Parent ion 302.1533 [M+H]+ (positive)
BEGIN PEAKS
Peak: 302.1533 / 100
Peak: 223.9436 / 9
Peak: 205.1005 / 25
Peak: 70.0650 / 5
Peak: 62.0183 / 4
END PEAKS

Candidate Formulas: C13H23N3O3S (0.0 ppm), C16H19F4N (+2.2 ppm), C14H16FN7 (+3.0 ppm), C13H21ClFN5 (-3.1 ppm), C8H18F3N7O2 (-4.6 ppm); 14 CHNOPSFCl formulas within 5 ppm
Formula: C13H23N3O3S
Smiles: O=C1NCCCC1N1CCCN(S(=O)(=O)C2CC2)CC1
Name: 3-[4-(cyclopropanesulfonyl)-1,4-diazepan-1-yl]piperidin-2-one
Instrument: Orbitrap ID-X
Collision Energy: NCE 20
